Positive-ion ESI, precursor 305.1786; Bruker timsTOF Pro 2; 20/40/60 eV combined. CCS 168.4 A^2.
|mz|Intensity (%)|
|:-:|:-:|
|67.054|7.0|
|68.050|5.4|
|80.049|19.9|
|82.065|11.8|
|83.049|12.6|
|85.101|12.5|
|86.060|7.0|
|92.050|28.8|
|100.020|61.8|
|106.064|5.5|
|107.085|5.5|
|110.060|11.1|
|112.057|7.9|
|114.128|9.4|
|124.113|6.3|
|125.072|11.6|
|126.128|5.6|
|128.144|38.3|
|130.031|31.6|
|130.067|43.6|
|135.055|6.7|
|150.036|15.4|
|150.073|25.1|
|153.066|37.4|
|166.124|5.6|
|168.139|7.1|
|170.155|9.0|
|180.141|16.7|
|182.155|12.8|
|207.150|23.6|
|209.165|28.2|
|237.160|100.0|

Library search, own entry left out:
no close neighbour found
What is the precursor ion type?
[M+H]+
Possible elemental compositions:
C13H22F2N4O2 (+0.8 ppm), C18H25ClN2 (+2.3 ppm), C15H25FO5 (+8.9 ppm); 17 CHNOPSFCl formulas within 10 ppm
Candidate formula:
C13H22F2N4O2
State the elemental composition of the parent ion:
C13H23F2N4O2+
Main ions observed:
128.144 C8H18N+, 114.128 C7H16N+, 86.060 C4H8NO+, 85.101 C6H13+, 67.054 C5H7+
What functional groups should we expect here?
amide; alcohol
Give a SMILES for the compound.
CCC(CC)CN(CC)C(=O)c1cn(C(F)(F)CO)nn1
